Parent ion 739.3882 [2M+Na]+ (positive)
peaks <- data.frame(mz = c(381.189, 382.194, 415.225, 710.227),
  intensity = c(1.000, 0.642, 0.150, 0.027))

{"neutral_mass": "358.2005", "formula": "C19H26N4O3", "instrument": "Bruker timsTOF Pro 2", "collision_energy": "60 eV", "ccs": "262.1"}
